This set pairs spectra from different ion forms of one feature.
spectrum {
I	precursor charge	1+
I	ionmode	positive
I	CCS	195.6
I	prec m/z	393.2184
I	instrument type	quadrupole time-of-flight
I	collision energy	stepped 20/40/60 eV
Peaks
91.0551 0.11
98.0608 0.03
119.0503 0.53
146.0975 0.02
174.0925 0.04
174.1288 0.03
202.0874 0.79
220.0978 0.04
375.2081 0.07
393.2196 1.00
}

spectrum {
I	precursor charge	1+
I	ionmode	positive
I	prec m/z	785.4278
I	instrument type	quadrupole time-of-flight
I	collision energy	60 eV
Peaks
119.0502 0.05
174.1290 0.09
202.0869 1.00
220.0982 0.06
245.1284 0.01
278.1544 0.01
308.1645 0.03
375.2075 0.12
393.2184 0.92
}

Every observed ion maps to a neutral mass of 392.2111 from 393.2184 as [M+H]+; 392.2103 from 785.4278 as [2M+H]+.
{"formula": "C24H28N2O3", "fragments": "from the [M+H]+ precursor, 375.2081 C24H27N2O2+, 202.0874 C12H12NO2+, 174.0925 C11H12NO+, 119.0503 C8H7O+, 91.0551 C7H7+", "smiles": "O=C1CCCN1Cc1cccc(C(=O)N2CCC(c3ccccc3)C(CO)C2)c1"}
